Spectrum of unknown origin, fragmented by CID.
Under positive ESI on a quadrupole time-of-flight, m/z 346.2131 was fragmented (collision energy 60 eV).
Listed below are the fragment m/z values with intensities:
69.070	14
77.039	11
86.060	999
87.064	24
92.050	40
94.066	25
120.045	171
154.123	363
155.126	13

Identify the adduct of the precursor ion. [M+H]+. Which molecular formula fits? C19H27N3O3. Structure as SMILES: CCNC(=O)c1ccc(NC(=O)C2COCCN2CC2CCC2)cc1. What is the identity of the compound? 4-(cyclobutylmethyl)-N-[4-(ethylcarbamoyl)phenyl]morpholine-3-carboxamide.
